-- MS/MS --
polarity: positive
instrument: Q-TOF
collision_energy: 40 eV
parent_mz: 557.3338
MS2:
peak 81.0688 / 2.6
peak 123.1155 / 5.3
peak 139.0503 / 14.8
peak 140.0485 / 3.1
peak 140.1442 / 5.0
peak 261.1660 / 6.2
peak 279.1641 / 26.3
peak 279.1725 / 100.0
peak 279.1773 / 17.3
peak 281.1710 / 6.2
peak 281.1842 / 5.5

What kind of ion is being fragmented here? [2M+H]+. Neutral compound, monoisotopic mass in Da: 278.1630. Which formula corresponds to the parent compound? C15H22N2O3. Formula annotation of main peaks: 140.1442 C9H18N+; 139.0503 C6H7N2O2+; 123.1155 C9H15+. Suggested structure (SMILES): CC(C)CC1OCCCC1NC(=O)c1cc[nH]c(=O)c1.
